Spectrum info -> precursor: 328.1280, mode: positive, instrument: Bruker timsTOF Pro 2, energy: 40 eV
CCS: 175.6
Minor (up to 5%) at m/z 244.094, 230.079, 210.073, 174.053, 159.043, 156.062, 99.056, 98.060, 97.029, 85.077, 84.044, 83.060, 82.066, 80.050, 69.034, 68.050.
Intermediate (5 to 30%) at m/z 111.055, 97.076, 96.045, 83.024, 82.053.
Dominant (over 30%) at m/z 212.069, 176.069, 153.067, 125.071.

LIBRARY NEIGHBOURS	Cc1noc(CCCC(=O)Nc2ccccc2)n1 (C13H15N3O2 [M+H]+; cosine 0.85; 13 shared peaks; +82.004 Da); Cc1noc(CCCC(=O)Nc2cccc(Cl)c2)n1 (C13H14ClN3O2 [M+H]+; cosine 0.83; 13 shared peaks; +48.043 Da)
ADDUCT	[M+H]+
FORMULA	C15H16F3N3O2
FRAGMENTS	212.069 C11H9F3N+, 153.067 C7H9N2O2+, 125.071 C6H9N2O+
RDBE	8
SMILES	Cc1noc(CCCC(=O)Nc2ccc(C)c(C(F)(F)F)c2)n1
NAME	4-(3-methyl-1,2,4-oxadiazol-5-yl)-N-[4-methyl-3-(trifluoromethyl)phenyl]butanamide
